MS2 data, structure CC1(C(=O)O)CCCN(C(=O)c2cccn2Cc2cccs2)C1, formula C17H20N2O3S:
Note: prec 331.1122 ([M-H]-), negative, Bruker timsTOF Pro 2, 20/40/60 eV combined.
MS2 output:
strong (>30%): 194.101 287.121 331.111
medium (5-30%): 162.039 205.044
weak (<5%): 191.122
